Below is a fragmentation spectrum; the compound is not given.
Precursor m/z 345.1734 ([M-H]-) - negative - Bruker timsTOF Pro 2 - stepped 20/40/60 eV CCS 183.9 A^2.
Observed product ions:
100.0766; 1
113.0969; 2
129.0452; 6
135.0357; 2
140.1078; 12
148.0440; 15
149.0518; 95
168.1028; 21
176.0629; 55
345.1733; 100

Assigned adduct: [M-H]-. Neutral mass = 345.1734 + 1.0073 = 346.1807 Da.
Mass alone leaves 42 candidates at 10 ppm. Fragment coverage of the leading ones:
C18H23FN4O2 +0.5 ppm, 100%
C19H27N2O2P -1.0 ppm, 99%
C16H28FN2O3P -4.3 ppm, 97%
C13H26N6O3S +5.7 ppm, 100%
In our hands C18H23FN4O2 and C13H26N6O3S covered the product ions equally; we went with C18H23FN4O2 (+0.5 ppm, RDBE 9).
Fragment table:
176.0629 C9H7FN3-, loss of C9H15NO2
168.1028 C9H14NO2-, loss of C9H8FN3
140.1078 C8H14NO-, loss of C10H8FN3O
These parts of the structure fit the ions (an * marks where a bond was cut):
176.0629 *Nc1cc(F)ccc1-n1cccn1
168.1028 *C(=O)CCCNC(=O)C(C)(C)C
140.1078 *CCCNC(=O)C(C)(C)C
Taken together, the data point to CC(C)(C)C(=O)NCCCC(=O)Nc1cc(F)ccc1-n1cccn1 (C18H23FN4O2).
